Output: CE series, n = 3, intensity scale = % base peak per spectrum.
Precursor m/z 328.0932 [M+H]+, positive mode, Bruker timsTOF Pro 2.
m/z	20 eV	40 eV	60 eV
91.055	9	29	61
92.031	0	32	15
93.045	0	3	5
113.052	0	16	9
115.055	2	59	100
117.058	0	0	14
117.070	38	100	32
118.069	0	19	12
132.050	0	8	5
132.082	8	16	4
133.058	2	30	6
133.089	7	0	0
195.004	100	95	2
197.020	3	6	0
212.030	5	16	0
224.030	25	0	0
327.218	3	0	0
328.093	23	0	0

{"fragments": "224.030 C6H8F2N3O2S+; 195.004 C5H5F2N2O2S+; 133.058 C5H7F2N2+; 117.070 C9H9+", "formula": "C14H15F2N3O2S", "smiles": "O=S(=O)(NCC1Cc2ccccc21)c1cnn(CC(F)F)c1"}
